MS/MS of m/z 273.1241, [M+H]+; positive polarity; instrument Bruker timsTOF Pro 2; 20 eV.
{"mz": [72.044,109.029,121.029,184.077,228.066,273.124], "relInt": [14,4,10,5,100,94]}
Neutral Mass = 272.1161
Formula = C15H16N2O3
Fragments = 228.066 C13H10NO3+; 184.077 C12H10NO+; 109.029 C6H5O2+; 72.044 C3H6NO+
Smiles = Cc1ccc(C(=O)Nc2ccc(C(=O)N(C)C)cc2)o1
Name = N-[4-(dimethylcarbamoyl)phenyl]-5-methylfuran-2-carboxamide
